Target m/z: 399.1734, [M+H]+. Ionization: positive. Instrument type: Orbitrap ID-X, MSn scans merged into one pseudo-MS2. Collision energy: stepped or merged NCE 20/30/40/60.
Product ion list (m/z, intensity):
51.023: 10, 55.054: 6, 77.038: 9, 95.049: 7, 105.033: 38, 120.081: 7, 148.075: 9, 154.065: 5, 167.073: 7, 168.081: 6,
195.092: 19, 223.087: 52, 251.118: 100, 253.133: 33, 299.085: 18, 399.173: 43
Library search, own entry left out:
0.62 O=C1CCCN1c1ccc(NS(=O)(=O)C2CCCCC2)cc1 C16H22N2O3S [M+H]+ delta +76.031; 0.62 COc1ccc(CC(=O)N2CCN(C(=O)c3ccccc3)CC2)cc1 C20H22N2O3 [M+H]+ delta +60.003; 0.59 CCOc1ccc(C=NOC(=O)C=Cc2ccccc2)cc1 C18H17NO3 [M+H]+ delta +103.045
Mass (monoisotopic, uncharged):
398.1664
Which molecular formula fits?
C22H26N2O3S
Which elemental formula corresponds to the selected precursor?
C22H27N2O3S+
Motif-indicating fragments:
105.033 = benzoyl, 77.038 = phenyl
Structural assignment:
O=C(c1ccccc1)N1CCCc2ccc(NS(=O)(=O)C3CCCCC3)cc21
